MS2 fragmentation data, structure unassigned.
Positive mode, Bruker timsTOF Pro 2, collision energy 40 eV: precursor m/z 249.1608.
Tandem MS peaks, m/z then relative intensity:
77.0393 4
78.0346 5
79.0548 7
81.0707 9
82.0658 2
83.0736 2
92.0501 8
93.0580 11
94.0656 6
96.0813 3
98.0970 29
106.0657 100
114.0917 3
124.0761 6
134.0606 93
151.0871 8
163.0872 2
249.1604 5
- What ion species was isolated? [M+H]+
- Molecular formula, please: C14H20N2O2
- Structure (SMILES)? CC1(C)C(O)CCN1C(=O)CCc1cccnc1
- Name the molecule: 1-(3-hydroxy-2,2-dimethylpyrrolidin-1-yl)-3-(pyridin-3-yl)propan-1-one
